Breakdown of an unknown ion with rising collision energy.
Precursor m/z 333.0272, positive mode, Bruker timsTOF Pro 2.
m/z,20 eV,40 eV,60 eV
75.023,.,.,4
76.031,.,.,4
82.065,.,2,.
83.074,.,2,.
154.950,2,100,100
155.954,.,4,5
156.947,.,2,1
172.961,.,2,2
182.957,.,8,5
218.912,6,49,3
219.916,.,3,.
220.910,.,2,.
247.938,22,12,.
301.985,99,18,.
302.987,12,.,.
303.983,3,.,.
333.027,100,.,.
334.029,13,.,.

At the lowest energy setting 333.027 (C12H18BrN2O2S+) is the base peak; at the highest, 154.950 (C6H4Br+) is.
Selected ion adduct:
[M+H]+
Annotated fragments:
301.985 C11H13BrNO2S+, 247.938 C7H7BrNO2S+, 218.912 C6H4BrO2S+, 154.950 C6H4Br+
Provide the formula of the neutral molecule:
C12H17BrN2O2S
Structure, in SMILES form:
CNC1CCCN(S(=O)(=O)c2cccc(Br)c2)C1
